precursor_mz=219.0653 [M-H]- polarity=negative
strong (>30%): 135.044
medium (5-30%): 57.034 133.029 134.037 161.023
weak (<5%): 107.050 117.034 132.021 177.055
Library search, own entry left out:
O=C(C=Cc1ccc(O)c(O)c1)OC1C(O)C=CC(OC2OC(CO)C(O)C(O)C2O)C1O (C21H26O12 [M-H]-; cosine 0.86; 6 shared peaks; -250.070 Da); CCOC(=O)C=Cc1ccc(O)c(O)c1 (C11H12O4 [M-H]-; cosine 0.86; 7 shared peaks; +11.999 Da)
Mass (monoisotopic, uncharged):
220.0736
Possible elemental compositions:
C6H13N4O3P (+0.2 ppm), C7H13ClN4O2 (-0.6 ppm), C7H12F4O3 (+1.5 ppm), C12H12O4 (-4.5 ppm); 6 CHNOPSFCl formulas within 5 ppm
Which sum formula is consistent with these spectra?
C12H12O4
Key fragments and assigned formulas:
177.055 C10H9O3-, 135.044 C8H7O2-, 134.037 C8H6O2-, 133.029 C8H5O2-, 57.034 C3H5O-
Anyone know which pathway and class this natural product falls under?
Shikimates and Phenylpropanoids; Diarylheptanoids
Best-matching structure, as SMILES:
CC(=O)C=C(O)C=Cc1ccc(O)c(O)c1
What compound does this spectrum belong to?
hispolon
Which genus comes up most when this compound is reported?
Phellinus
MS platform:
Orbitrap ID-X
Energy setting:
60% (normalized)
